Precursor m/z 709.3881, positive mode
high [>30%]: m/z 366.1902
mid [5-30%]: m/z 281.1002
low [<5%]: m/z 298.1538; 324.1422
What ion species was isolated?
[2M+Na]+
Which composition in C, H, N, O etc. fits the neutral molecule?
C18H25N5O2
Assign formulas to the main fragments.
366.1902 C18H25N5NaO2+
Substructure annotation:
amide; tertiary amine; benzene ring; pyrazole
Translate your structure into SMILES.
C(C)(C(=O)Nc1cccc(NC(=O)CN(C)C(C)C)c1)n1cccn1
Instrument:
Bruker timsTOF Pro 2
CE:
60 eV
CCS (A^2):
271.9
